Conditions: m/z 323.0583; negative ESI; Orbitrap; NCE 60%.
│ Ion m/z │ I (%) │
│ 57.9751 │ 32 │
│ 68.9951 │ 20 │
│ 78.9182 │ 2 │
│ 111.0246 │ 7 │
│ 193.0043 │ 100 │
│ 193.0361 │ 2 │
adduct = [M-H]-
neutral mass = 324.0657
formula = C14H11F3N4S
fragments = 68.9951 CF3-
smiles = Cc1cc(C(F)(F)F)nc(SCc2nc3ccccc3[nH]2)n1
